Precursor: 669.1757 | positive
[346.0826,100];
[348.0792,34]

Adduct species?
[2M+Na]+
Anyone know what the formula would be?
C16H18ClNO4
MS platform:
Bruker timsTOF Pro 2
CE:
40 eV
Collision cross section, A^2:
229.5
